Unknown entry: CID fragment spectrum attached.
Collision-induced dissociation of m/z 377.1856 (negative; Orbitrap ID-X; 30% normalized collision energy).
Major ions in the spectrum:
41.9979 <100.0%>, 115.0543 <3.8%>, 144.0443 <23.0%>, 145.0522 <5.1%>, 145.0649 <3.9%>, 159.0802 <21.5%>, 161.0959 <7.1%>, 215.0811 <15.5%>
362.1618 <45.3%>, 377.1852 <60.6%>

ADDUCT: [M-H]-
NEUTRAL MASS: 378.1943
FRAGMENTS: 362.1618 C22H22N2O3-; 215.0811 C12H11N2O2-; 161.0959 C11H13O-; 159.0802 C11H11O-; 145.0649 C10H9O-; 145.0522 C9H7NO-; 144.0443 C9H6NO-; 41.9979 CNO-
FORMULA: C23H26N2O3
CLASS: Indoles
SMILES: COc1ccc2[nH]cc(CCNC(=O)C3(c4ccccc4)CCOCC3)c2c1
NAME: N-[2-(5-methoxy-1H-indol-3-yl)ethyl]-4-phenyltetrahydro-2H-pyran-4-carboxamide
